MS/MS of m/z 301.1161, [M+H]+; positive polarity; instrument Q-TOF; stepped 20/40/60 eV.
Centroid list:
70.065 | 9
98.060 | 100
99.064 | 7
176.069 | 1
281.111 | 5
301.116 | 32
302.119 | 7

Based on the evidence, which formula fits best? C14H15F3N2O2. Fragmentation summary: 281.111 C14H15F2N2O2+; 98.060 C5H8NO+; 70.065 C4H8N+. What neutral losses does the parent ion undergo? FH (hydrogen fluoride) to 281.111. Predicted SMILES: Cc1c(NC(=O)C2CCCC(=O)N2)cccc1C(F)(F)F.
